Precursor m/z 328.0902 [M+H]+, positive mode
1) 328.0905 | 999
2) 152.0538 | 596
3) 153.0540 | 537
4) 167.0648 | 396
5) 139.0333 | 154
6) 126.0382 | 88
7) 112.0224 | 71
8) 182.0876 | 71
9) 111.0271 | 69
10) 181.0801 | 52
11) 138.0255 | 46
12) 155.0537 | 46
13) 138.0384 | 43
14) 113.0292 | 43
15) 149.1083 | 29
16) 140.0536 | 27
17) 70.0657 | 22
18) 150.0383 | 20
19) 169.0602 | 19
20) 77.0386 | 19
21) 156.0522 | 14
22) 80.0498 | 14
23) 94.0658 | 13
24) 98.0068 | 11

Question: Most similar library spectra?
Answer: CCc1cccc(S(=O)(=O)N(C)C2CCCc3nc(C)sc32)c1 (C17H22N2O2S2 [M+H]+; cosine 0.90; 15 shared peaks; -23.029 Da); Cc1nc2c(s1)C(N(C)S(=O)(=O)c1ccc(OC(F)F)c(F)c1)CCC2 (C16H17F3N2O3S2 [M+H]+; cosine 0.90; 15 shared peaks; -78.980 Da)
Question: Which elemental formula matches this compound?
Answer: C12H17N5O2S2
Question: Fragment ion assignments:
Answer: 167.0648 C8H11N2S+; 152.0538 C8H10NS+; 139.0333 C6H7N2S+
Question: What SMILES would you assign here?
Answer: Cc1nc2c(s1)C(N(C)S(=O)(=O)c1cnn(C)n1)CCC2
Question: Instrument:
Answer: Bruker timsTOF Pro 2
Question: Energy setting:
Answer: 20/40/60 eV combined
Question: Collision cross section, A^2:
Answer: 171.7
